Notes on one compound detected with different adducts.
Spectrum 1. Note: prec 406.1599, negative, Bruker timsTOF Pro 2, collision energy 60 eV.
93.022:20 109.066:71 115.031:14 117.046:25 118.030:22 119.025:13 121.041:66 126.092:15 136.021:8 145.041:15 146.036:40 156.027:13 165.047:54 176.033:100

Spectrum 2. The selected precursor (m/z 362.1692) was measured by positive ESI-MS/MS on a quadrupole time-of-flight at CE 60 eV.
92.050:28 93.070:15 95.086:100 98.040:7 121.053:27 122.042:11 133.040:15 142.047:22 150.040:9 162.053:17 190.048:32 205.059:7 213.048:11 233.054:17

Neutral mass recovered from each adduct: 361.1617 from 406.1599 as [M+HCOO]-; 361.1619 from 362.1692 as [M+H]+.
FORMULA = C16H22F3N3O3
FRAGMENTS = from the [M+H]+ precursor, 190.048 C8H7F3NO+, 162.053 C7H7F3N+, 121.053 C7H7NO+, 95.086 C7H11+, 92.050 C6H6N+
SMILES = O=C(NCc1ccnc(OCC(F)(F)F)c1)NC1CCCCC1CO
